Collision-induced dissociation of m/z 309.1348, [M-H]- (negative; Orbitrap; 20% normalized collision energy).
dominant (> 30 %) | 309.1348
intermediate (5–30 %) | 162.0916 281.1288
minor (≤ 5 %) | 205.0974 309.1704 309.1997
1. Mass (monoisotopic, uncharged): 310.1430
2. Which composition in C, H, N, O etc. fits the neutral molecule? C17H18N4O2
3. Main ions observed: 162.0916 C10H12NO-
4. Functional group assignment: amide, benzene ring, pyridine
5. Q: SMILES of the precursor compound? CCCC(=O)Nc1ccc(C(=O)NN=Cc2cccnc2)cc1
